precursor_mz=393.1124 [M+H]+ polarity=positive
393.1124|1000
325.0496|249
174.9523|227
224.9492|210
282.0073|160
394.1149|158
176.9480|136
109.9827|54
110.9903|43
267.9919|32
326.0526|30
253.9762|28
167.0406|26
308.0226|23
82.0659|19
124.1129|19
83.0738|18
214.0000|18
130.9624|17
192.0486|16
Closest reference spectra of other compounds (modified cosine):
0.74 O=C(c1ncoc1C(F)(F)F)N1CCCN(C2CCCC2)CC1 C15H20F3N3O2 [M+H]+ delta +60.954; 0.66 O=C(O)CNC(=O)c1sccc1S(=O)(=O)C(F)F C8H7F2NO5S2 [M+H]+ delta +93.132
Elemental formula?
C16H22F2N2O3S2
Any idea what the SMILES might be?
O=C(c1sccc1S(=O)(=O)C(F)F)N1CCCN(C2CCCC2)CC1
Which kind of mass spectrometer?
Bruker timsTOF Pro 2
Collision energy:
20/40/60 eV combined
Collision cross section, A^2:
178.4
